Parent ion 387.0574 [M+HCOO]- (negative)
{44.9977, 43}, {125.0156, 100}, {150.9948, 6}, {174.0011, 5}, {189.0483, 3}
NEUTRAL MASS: 342.0594
FORMULA: C18H15ClN2OS
NAME: 2-(4-chlorophenyl)-N-[3-(2-methyl-1,3-thiazol-4-yl)phenyl]acetamide
SMILES: Cc1nc(-c2cccc(NC(=O)Cc3ccc(Cl)cc3)c2)cs1
INSTRUMENT: Orbitrap ID-X
COLLISION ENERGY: NCE 60%
